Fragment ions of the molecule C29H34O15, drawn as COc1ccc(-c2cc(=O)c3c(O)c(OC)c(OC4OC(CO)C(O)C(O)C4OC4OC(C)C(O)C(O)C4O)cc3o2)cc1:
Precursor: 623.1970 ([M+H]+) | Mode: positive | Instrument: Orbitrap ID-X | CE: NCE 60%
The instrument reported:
119.0490 -> I=52, 147.0440 -> I=163, 168.0054 -> I=88, 300.0629 -> I=1000, 315.0865 -> I=134
